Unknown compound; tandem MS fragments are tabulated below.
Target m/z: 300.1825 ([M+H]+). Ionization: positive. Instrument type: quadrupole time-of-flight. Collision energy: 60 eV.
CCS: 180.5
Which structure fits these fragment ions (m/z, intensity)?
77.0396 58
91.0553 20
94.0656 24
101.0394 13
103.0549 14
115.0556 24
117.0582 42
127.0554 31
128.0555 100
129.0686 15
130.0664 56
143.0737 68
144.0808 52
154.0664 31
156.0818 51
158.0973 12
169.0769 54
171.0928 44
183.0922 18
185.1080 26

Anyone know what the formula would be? C16H21N5O
Substructures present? amide, tertiary amine, benzene ring
Canonical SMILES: CC(C)NC(=O)CN1CCc2c(nnn2-c2ccccc2)C1
